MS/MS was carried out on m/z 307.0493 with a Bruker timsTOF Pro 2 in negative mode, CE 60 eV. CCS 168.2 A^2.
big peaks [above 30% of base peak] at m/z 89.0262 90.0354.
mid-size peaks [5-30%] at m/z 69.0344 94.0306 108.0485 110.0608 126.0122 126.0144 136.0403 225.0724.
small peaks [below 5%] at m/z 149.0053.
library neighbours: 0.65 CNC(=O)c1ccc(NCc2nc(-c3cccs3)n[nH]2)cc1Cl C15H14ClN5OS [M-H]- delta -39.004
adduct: [M-H]-
candidate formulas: C14H13ClN2O4 (+0.6 ppm), C7H19Cl2N4O3P (-2.0 ppm), C7H15F2N2O7P (-6.2 ppm), C20H8N2O2 (-6.5 ppm), C7H15F3N4O2S2 (-7.4 ppm); 77 CHNOPSFCl formulas within 10 ppm
formula: C14H13ClN2O4
fragments: 126.0144 C6H5ClN-, 94.0306 C5H4NO-, 90.0354 C6H4N-
groups: carboxylic acid, amide, benzene ring, aryl chloride
smiles: Cc1noc(C)c1CC(=O)Nc1cc(C(=O)O)ccc1Cl
